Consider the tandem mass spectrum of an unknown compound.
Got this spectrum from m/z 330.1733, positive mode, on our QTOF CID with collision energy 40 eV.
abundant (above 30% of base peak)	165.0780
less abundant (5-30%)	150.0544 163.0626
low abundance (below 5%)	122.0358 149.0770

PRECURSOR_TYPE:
[M+H]+
What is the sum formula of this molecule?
C17H20FN5O
Molecule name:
N-[2-(dimethylamino)pyrimidin-5-yl]-2-(3-fluorophenyl)pyrrolidine-1-carboxamide
Elucidated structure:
CN(C)c1ncc(NC(=O)N2CCCC2c2cccc(F)c2)cn1
